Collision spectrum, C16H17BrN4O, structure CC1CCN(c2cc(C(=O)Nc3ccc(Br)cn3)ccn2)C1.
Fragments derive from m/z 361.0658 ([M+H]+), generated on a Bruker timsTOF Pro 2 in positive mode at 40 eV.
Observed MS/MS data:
m/z:333.0720 intensity:100, m/z:361.0665 intensity:60, m/z:277.0094 intensity:43, m/z:305.0041 intensity:26, m/z:163.1233 intensity:22, m/z:161.1078 intensity:20, m/z:107.0608 intensity:17, m/z:359.0506 intensity:16, m/z:331.0558 intensity:15, m/z:286.9933 intensity:15, m/z:343.0559 intensity:13, m/z:189.1030 intensity:7, m/z:134.0970 intensity:7, m/z:155.9445 intensity:6, m/z:265.0079 intensity:4, m/z:133.0400 intensity:3, m/z:78.0350 intensity:2, m/z:247.9823 intensity:2
Collision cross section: 184.7
